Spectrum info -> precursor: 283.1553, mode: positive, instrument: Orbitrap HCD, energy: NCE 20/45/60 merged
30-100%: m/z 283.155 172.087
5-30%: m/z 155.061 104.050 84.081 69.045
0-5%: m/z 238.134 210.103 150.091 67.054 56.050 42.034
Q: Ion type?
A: [M+H]+
Q: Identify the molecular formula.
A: C16H18N4O
Q: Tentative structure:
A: c1cnc(-c2ccccc2)nc1NC1CCCCNC1=O
